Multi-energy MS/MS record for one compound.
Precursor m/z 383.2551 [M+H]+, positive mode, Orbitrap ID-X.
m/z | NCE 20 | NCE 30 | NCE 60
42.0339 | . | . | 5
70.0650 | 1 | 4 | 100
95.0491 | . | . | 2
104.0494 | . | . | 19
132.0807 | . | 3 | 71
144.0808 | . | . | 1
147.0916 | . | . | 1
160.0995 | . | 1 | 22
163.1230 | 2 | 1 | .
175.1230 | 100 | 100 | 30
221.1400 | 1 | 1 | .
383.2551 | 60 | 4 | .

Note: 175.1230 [C11H15N2+] is the top peak at low CE, replaced by 70.0650 [C4H8N+] once the energy is high.
FORMULA: C21H30N6O
SMILES: Cn1nccc1C1CN(C(=O)CCN2CCN(c3ccccc3)CC2)CC1N
